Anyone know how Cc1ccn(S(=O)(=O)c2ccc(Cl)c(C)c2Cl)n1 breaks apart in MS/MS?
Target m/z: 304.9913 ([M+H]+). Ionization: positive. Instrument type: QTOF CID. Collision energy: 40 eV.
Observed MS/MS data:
mass/charge | RA | annotation
89.039 | 4 | C7H5+
99.000 | 5 | 
111.000 | 5 | C6H4Cl+
123.000 | 29 | C7H4Cl+
132.961 | 4 | 
146.977 | 5 | C6H5Cl2+
158.977 | 100 | C7H5Cl2+
174.972 | 13 | 
CCS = 157.8
